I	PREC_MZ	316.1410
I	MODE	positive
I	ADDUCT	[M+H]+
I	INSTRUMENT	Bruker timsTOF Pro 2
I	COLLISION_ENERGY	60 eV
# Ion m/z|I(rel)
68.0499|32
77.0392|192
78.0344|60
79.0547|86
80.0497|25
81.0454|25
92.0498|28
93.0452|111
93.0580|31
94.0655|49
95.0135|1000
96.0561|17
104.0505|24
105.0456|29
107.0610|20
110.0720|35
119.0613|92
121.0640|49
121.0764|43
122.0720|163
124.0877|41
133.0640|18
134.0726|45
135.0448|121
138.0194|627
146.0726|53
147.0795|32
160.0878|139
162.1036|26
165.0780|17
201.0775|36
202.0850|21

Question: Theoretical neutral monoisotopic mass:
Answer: 315.1331
Question: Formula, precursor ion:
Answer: C15H18N5O3+
Question: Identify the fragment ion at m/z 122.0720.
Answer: C6H8N3+
Question: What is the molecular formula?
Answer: C15H17N5O3
Question: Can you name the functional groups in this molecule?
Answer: amide, furan
Question: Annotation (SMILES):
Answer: C(NC(=O)c1ccc(C(N)=O)o1)c1nnc(C2CC2)n1C1CC1
